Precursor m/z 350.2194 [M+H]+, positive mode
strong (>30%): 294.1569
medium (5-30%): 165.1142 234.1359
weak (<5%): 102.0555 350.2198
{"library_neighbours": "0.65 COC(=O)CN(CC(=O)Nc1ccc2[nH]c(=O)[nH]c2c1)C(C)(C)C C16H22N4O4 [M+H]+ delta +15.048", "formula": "C17H27N5O3", "fragments": "294.1569 C13H20N5O3+, 234.1359 C11H16N5O+, 165.1142 C8H13N4+, 102.0555 C4H8NO2+", "rdbe": "7", "groups": "ester; amide; methoxy; tertiary amine; piperazine; pyrimidine", "name": "methyl 2-[tert-butyl({2-oxo-2-[4-(pyrimidin-2-yl)piperazin-1-yl]ethyl})amino]acetate", "smiles": "COC(=O)CN(CC(=O)N1CCN(c2ncccn2)CC1)C(C)(C)C", "instrument": "Bruker timsTOF Pro 2", "collision_energy": "20 eV", "ccs": "188.0"}
